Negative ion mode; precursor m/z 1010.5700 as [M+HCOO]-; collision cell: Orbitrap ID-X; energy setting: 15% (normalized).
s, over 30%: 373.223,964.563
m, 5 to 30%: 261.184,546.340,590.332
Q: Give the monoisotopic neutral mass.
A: 965.5725
Q: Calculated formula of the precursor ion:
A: C53H80N5O14-
Q: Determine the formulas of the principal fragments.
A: 964.563 C52H78N5O12-
Q: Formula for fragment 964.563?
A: C52H78N5O12-
Q: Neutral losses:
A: CH2O2 (formic acid from the adduct) to 964.563
Q: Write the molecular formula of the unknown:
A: C52H79N5O12
Q: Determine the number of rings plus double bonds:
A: 16
Q: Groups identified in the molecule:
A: lactone; lactam; ketone; alcohol; methoxy; piperidine
Q: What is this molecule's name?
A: 42-(2-Tetrazolyl)rapamycin
Q: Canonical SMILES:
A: n1(C2CCC(CC(C)C3CC(=O)C(C)C=C(C)C(O)C(OC)C(=O)C(C)CC(C)C=CC=CC=C(C)C(OC)CC4CCC(C)C(O)(O4)C(=O)C(=O)N4CCCCC4C(=O)O3)CC2OC)ncnn1
